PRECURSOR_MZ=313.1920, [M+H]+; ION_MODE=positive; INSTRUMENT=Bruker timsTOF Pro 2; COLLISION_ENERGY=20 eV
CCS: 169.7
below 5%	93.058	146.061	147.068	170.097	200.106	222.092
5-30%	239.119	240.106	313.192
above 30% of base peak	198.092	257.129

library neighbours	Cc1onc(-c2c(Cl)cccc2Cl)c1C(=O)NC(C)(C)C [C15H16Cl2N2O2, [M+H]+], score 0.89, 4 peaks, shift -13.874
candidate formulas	C19H24N2O2 (+3.0 ppm), C13H26F2N2O4 (-4.3 ppm), C16H28ClF3 (+5.0 ppm), C14H30FO4P (-5.9 ppm), C16H28N2O2S (-7.8 ppm); 26 CHNOPSFCl formulas within 10 ppm
formula	C19H24N2O2
fragments	257.129 C15H17N2O2+; 239.119 C15H15N2O+; 198.092 C13H12NO+
smiles	CC1(C)CC(NCc2cccc(OCc3ccccn3)c2)CO1
